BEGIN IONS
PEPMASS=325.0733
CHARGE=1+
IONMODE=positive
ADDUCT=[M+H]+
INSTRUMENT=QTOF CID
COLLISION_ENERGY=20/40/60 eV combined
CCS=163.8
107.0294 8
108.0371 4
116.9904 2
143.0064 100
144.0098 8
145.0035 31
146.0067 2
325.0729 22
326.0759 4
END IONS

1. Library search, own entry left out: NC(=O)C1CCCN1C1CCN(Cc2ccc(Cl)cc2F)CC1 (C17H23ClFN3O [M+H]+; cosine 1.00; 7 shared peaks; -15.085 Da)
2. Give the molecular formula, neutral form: C13H13ClF4N2O
3. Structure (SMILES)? NC(=O)C1CN(Cc2ccc(Cl)cc2F)CC1C(F)(F)F
4. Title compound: (3S,4S)-1-[(4-chloro-2-fluorophenyl)methyl]-4-(trifluoromethyl)pyrrolidine-3-carboxamide
